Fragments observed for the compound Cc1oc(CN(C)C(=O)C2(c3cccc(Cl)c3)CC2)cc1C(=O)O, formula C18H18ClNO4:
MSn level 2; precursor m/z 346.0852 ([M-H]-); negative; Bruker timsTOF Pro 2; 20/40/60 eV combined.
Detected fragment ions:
strong (>30%): 302.095 [C17H17ClNO2-]
medium (5-30%): 150.994 [C8H4ClO-] 208.051 346.089 [C18H17ClNO4-]
weak (<5%): 150.056 [C8H8NO2-]
